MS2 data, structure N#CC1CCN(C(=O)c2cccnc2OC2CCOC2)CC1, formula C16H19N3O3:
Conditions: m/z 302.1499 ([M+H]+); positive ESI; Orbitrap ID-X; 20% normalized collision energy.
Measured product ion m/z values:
# 0-5%
111.0917 [C6H11N2+]
# 5-30%
71.0490 [C4H7O+] 122.0239 [C6H4NO2+] 302.1507 [C16H20N3O3+]
# 30-100%
140.0342 232.1085 [C12H14N3O2+]
